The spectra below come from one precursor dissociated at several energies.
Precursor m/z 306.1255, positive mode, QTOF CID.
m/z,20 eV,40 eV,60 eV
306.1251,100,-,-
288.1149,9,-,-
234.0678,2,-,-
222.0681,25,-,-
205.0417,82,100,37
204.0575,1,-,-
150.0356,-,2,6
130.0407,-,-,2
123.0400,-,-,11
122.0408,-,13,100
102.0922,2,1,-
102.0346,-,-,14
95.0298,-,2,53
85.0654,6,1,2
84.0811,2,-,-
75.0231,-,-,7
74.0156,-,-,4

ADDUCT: [M+H]+
FRAGMENTS: 222.0681 C10H9FN3O2+; 205.0417 C10H6FN2O2+; 95.0298 C6H4F+
FORMULA: C15H16FN3O3
NAME: 1-(2-fluorophenyl)-4-hydroxy-N-[(oxolan-2-yl)methyl]-1H-pyrazole-3-carboxamide
SMILES: O=C(NCC1CCCO1)c1nn(-c2ccccc2F)cc1O
